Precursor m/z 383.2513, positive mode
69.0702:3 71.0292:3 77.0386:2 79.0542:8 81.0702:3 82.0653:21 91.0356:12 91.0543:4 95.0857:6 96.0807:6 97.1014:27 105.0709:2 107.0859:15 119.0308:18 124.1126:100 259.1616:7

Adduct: [M+H]+
Neutral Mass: 382.2432
Candidate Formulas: C21H32F2N2O2 (+2.2 ppm), C26H35Cl (+3.4 ppm), C18H39ClN2O2S (+5.1 ppm), C24H31FN2O (+5.2 ppm); 38 CHNOPSFCl formulas within 10 ppm
Formula: C21H32F2N2O2
Precursor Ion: C21H33F2N2O2+
Smiles: CC(C(=O)N1CCCCC12CC(NC(=O)C1(C(F)F)CC1)C2)C1CCCC1
Instrument: Bruker timsTOF Pro 2
Collision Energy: 60 eV
Ccs: 194.4
